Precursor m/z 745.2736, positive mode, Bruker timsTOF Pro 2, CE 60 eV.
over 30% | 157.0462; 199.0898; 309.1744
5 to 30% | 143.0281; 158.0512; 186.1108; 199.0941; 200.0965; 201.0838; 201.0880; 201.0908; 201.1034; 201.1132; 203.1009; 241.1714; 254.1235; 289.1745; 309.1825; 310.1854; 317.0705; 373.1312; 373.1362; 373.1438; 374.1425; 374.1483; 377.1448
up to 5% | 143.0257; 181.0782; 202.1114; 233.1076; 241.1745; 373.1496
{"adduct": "[2M+H]+", "precursor_ion": "C34H45F4N4O6S2+", "fragments": "199.0898 C9H15N2OS+", "formula": "C17H22F2N2O3S", "rdbe": "7", "name": "1-butyl-2-{[3-(difluoromethoxy)phenyl]methanesulfonyl}-4,5-dimethyl-1H-imidazole", "smiles": "c1(C)nc(S(=O)(=O)Cc2cccc(OC(F)F)c2)n(CCCC)c1C"}
